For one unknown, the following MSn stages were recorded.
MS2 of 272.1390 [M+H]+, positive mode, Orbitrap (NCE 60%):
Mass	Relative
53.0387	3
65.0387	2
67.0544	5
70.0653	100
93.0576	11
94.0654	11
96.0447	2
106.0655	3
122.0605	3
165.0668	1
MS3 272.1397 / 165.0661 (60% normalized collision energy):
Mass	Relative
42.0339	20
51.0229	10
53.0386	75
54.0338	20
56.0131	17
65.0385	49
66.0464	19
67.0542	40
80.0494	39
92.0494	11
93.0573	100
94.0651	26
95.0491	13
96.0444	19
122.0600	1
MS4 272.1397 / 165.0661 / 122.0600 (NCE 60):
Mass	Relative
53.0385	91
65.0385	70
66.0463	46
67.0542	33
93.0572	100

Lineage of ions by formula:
C15H18N3O2+, minus C7H9N gives C8H9N2O2+, minus CHNO gives C7H8NO+
{"formula": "C15H17N3O2", "smiles": "Cc1ccc(NC(=O)N2CCCC2c2ccon2)cc1"}
